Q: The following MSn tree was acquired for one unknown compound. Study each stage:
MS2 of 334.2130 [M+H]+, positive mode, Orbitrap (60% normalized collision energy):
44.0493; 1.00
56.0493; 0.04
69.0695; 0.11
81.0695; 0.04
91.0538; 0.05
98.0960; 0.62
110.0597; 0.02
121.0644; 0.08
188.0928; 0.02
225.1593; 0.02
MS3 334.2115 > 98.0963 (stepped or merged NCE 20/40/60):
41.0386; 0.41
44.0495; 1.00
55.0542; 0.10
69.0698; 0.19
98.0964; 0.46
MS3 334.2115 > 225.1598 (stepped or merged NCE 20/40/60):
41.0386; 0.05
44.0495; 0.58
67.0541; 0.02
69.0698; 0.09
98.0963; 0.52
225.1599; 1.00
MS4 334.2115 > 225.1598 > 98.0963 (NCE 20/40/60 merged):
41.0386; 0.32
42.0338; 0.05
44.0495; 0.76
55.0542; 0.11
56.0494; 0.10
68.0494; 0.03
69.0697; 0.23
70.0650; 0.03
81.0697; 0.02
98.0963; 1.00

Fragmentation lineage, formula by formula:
C18H28N3O3+ -(C12H16N2O3)-> C6H12N+
C18H28N3O3+ -(C6H7NO)-> C12H21N2O2+ -(C6H9NO2)-> C6H12N+
formula: C18H27N3O3
smiles: Cc1cc(OCC2CCCN(C(=O)NC3CCOCC3)C2)ccn1
